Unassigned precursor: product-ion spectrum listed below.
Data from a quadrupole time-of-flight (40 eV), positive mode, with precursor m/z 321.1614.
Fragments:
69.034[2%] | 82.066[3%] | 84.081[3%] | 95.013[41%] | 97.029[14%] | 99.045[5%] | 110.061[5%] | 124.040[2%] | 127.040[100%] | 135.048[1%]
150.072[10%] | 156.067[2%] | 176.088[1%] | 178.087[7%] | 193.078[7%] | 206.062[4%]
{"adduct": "[M+H]+", "neutral_mass": "320.1536", "precursor_ion": "C17H22FN2O3+", "fragments": "193.078 C10H10FN2O+; 150.072 C9H9FN+; 127.040 C6H7O3+", "diagnostic_ions": "84.081 = tetrahydropyridinium (piperidine type)", "formula": "C17H21FN2O3", "rdbe": "8", "groups": "ester, amide, methoxy, aniline nitrogen, benzene ring, piperidine, aryl fluoride", "smiles": "COC(=O)C1(C(=O)N2CCC(Nc3ccccc3F)CC2)CC1", "name": "methyl 1-{4-[(2-fluorophenyl)amino]piperidine-1-carbonyl}cyclopropane-1-carboxylate"}
